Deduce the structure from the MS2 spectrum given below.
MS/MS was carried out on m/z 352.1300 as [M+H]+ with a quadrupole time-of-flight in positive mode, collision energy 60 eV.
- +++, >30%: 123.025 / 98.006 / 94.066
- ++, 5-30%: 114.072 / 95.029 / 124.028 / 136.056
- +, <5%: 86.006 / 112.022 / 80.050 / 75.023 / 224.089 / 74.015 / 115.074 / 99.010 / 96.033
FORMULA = C17H19F2N3OS
SMILES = CN(CC1CC(F)CN1Cc1nccs1)C(=O)c1ccccc1F
